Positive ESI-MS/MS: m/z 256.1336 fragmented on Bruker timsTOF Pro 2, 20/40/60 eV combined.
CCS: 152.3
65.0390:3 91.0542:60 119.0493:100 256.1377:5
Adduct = [M+H-H2O]+
Formula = C16H19NO3
Smiles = c1(C(=O)N2CCC3(CC2)CC3C(=O)O)ccccc1C
Name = 6-(2-methylbenzoyl)-6-azaspiro[2.5]octane-1-carboxylic acid
